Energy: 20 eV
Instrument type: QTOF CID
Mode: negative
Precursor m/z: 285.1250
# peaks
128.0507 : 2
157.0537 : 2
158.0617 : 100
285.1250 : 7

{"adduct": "[M-H]-", "formula": "C16H18N2O3", "precursor_ion": "C16H17N2O3-", "fragments": "158.0617 C10H8NO-", "groups": "amide, benzene ring, pyridine", "smiles": "c1(=O)cc(C(=O)NCC2CCCO2)n(C)c2ccccc12"}
